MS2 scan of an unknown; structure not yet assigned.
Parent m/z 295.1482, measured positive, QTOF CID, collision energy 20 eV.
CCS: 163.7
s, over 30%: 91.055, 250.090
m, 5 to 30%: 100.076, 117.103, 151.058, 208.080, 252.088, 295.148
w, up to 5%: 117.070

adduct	[M+H]+
formula	C15H22N2O2S
groups	amide, thioether, benzene ring
smiles	CC(SCc1ccccc1)C(=O)NCCC(=O)N(C)C
